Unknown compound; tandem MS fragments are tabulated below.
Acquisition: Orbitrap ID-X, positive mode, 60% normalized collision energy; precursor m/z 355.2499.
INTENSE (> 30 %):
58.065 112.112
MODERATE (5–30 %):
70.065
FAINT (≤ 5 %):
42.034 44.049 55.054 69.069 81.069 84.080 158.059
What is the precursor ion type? [M+H]+. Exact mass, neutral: 354.2420. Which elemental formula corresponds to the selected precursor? C21H31N4O+. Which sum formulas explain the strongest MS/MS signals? 112.112 C7H14N+, 84.080 C5H10N+, 70.065 C4H8N+, 58.065 C3H8N+. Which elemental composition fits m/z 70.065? C4H8N+. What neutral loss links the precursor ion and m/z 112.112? C14H17N3O. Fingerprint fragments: 84.080 = tetrahydropyridinium (piperidine type). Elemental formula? C21H30N4O. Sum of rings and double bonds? 9. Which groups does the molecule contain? amide, tertiary amine, benzene ring, indole, piperidine, piperazine. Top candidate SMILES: Cc1ccc2[nH]c(C(=O)N3CCN(CC4CCCCN4C)CC3)cc2c1.
